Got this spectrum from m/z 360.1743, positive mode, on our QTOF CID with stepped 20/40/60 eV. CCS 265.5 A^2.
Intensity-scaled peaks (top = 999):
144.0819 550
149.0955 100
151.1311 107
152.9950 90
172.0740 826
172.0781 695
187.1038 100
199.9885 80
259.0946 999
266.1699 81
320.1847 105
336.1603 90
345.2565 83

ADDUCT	[M+H]+
FORMULA	C19H25N3O2S
RDBE	9
SMILES	Cc1cc(C)c2cc(C(=O)N3CSCC3C(=O)N(C)C(C)C)[nH]c2c1
